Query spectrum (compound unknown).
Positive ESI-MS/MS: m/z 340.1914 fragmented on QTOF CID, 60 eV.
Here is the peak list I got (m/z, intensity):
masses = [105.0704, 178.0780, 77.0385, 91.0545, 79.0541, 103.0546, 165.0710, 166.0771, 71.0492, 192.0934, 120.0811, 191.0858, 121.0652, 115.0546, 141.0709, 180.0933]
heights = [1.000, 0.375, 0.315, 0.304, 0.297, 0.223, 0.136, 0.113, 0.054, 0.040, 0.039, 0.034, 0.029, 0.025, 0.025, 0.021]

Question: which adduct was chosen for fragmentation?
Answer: [M+H]+
Question: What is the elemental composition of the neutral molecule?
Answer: C21H25NO3
Question: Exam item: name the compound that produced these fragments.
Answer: N-({3-[(benzyloxy)methyl]phenyl}methyl)-2-(oxolan-2-yl)acetamide
Question: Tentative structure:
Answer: O=C(CC1CCCO1)NCc1cccc(COCc2ccccc2)c1
